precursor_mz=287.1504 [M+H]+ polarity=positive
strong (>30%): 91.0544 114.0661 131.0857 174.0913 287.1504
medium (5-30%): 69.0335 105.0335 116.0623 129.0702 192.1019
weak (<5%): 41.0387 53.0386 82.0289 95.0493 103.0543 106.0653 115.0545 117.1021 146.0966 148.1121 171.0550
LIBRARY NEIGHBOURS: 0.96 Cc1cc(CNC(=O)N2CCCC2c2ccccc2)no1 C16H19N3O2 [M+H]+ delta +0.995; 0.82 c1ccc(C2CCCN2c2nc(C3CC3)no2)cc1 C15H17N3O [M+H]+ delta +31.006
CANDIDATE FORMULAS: C15H18N4O2 (+0.5 ppm), C11H23FO7 (+1.2 ppm), C8H18N10S (-1.9 ppm); 10 CHNOPSFCl formulas within 5 ppm
FORMULA: C15H18N4O2
GROUPS: urea, benzene ring, pyrrolidine
SMILES: Cc1nc(CNC(=O)N2CCCC2c2ccccc2)no1
INSTRUMENT: Orbitrap ID-X
COLLISION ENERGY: merged NCE 15/20/60
